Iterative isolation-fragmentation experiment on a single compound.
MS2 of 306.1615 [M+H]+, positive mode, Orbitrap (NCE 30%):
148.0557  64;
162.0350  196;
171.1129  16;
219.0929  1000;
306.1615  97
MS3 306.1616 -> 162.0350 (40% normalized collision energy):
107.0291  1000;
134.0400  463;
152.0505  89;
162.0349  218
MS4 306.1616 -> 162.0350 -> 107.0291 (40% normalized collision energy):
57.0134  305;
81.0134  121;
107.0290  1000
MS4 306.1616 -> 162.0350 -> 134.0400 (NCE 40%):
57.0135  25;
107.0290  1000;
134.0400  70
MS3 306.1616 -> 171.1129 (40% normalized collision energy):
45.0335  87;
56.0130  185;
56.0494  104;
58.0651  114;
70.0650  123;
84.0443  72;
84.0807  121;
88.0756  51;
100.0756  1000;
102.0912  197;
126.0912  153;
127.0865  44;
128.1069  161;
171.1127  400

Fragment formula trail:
C16H21FN3O2+ -(C7H16N2O)-> C9H5FNO+ -(C2HNO)-> C7H4F+
C16H21FN3O2+ -(C7H16N2O)-> C9H5FNO+ -(CO)-> C8H5FN+
C16H21FN3O2+ -(C8H6FN)-> C8H15N2O2+
{"formula": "C16H20FN3O2", "smiles": "O=C(NCCCN1CCOCC1)c1cc2cc(F)ccc2[nH]1"}
